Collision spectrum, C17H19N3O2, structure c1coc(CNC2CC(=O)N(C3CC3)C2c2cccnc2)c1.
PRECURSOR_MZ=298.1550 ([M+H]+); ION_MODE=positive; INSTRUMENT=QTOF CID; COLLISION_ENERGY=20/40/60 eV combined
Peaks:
mz,intensity,formula
81.0344,100,C5H5O+
92.0503,6,C6H6N+
93.0577,6,C6H7N+
94.0657,5,C6H8N+
106.0655,3,C7H8N+
117.0580,4,C8H7N+
118.0653,3,C8H8N+
120.0785,4,
130.0663,4,C9H8N+
132.0799,6,C9H10N+
149.1081,18,C9H13N2+
150.0560,8,C8H8NO2+
173.1076,3,C11H13N2+
199.0873,15,C12H11N2O+
201.1031,8,C12H13N2O+
212.0716,4,
217.0993,8,
241.0979,4,C14H13N2O2+
256.1454,16,C15H18N3O+
298.1557,63,C17H20N3O2+
Ion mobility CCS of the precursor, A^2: 170.8
